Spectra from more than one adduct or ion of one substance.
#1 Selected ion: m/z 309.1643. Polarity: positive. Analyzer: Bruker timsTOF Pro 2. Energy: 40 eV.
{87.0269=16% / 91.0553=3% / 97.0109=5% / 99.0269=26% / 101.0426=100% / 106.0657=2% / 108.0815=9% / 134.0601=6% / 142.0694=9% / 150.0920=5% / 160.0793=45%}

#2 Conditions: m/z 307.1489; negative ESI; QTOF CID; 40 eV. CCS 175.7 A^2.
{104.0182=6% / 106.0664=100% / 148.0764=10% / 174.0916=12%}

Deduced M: 308.1570 from 309.1643 as [M+H]+; 308.1562 from 307.1489 as [M-H]-.
FORMULA: C16H24N2O2S
FRAGMENTS: from the [M-H]- precursor, 174.0916 C11H12NO-, 148.0764 C9H10NO-, 106.0664 C7H8N-, 104.0182 C3H6NOS-
SMILES: Cc1cccc(NC(=O)CC(C)NCC2(O)CCSC2)c1
